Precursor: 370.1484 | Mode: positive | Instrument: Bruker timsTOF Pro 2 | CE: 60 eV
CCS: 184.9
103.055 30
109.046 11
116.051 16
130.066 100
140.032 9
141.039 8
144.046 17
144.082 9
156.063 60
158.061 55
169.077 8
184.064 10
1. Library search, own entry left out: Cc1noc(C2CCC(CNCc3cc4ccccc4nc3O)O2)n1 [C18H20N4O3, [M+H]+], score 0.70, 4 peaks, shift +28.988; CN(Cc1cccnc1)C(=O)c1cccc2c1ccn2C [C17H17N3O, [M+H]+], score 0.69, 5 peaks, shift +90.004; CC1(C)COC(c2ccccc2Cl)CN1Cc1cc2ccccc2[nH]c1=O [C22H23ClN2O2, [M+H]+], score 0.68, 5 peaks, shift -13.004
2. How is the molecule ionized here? [M+H]+
3. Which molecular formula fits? C19H17F2N5O
4. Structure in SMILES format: Cc1ccc2c(c1)c(=O)n(C)c1nnc(CN(C)c3c(F)cccc3F)n21
